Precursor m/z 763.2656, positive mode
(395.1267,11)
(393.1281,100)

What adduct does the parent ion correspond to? [2M+Na]+
Assigned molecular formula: C17H26N2O3S2
Which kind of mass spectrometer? Bruker timsTOF Pro 2
Energy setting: 60 eV
Collision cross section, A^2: 257.3
